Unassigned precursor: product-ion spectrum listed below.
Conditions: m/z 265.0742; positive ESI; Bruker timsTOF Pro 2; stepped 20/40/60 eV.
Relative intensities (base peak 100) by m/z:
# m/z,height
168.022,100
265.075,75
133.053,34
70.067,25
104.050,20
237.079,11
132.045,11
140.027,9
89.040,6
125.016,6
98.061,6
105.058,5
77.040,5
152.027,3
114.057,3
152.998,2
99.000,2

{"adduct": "[M+H]+", "formula": "C13H13ClN2O2", "smiles": "Cc1ccc(N2C(=O)C3CCCN3C2=O)cc1Cl", "name": "2-(3-chloro-4-methylphenyl)-hexahydro-1H-pyrrolo[1,2-c]imidazole-1,3-dione"}
